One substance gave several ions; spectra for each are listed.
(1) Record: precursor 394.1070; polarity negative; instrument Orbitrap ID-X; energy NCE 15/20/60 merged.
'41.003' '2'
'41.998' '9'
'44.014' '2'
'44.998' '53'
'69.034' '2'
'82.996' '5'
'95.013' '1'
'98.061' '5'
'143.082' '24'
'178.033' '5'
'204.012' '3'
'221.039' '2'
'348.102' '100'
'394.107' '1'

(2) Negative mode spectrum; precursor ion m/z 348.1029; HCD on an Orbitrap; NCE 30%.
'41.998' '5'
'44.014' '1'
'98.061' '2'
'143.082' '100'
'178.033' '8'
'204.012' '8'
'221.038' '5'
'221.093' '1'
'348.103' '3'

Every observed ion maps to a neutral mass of 349.1088 from 394.1070 as [M+HCOO]-, 349.1102 from 348.1029 as [M-H]-.
Identify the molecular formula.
C16H19N3O4S
Exercise: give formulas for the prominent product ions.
from the [M+HCOO]- precursor, 348.102 C16H18N3O4S-, 143.082 C6H11N2O2-, 98.061 C5H8NO-, 82.996 C4H3S-, 41.998 CNO-
Putative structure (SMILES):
Cc1oc(-c2cccs2)nc1CC(=O)N1CCC(O)(C(N)=O)CC1
